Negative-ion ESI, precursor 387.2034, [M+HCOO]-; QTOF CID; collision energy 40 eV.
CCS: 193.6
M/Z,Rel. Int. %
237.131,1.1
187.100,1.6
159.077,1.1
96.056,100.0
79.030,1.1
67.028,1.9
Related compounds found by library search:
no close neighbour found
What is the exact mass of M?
342.2056
Formula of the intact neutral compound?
C19H26N4O2
Fragment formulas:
96.056 C4H6N3-
Which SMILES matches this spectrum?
O=C(NCc1nccn1CCc1ccccc1)NC1CCCCC1O
